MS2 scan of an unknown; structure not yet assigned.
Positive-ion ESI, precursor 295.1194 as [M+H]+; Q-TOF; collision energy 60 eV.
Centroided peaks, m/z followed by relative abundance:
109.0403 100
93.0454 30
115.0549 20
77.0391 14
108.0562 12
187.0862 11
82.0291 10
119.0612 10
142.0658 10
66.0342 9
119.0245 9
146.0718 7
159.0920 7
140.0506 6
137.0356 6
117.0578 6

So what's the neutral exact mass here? 294.1117
What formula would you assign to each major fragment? 109.0403 C5H5N2O+; 93.0454 C5H5N2+; 77.0391 C6H5+
If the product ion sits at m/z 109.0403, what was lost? C11H10N2O
Predicted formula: C16H14N4O2
In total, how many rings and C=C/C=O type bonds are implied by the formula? 12
Canonical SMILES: Cc1[nH]ncc1C(=O)Nc1ccc(Oc2ccccc2)nc1
